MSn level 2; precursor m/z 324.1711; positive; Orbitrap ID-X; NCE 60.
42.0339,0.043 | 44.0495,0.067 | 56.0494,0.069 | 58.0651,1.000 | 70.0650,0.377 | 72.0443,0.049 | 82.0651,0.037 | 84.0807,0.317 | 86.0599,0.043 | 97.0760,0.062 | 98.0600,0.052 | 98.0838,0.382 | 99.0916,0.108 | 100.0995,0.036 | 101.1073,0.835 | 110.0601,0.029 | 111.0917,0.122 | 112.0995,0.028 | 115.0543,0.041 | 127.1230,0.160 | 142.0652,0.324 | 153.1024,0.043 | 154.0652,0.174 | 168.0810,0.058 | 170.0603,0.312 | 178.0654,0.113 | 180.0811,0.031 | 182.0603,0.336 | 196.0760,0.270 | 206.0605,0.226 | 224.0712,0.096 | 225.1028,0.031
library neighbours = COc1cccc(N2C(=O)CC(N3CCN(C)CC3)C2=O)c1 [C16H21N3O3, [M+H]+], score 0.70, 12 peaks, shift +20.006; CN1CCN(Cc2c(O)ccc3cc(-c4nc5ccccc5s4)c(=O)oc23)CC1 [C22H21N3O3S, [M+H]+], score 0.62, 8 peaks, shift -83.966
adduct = [M+H]+
neutral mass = 323.1634
candidate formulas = C12H21N9S (-0.7 ppm), C10H23FN7O2P (+1.0 ppm), C19H21N3O2 (+1.4 ppm); 15 CHNOPSFCl formulas within 5 ppm
formula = C19H21N3O2
diagnostic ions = 70.0650 = pyrrolinium (proline/pyrrolidine immonium)
groups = imide; tertiary amine; benzene ring; piperazine
smiles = CN1CCN(C2CC(=O)N(c3cccc4ccccc34)C2=O)CC1
